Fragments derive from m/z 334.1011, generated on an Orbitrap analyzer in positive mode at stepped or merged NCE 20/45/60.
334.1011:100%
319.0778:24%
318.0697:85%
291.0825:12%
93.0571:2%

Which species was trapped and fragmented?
[M+H]+
Exact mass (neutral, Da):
333.0936
Empirical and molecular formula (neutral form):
C19H15N3OS
Can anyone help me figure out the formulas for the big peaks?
319.0778 C18H13N3OS+; 318.0697 C18H12N3OS+
Which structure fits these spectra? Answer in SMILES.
COc1ccccc1-c1ccc(C#N)c(SCc2ccncc2)n1
What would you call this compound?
6-(2-methoxyphenyl)-2-[(4-pyridinylmethyl)sulfanyl]nicotinonitrile
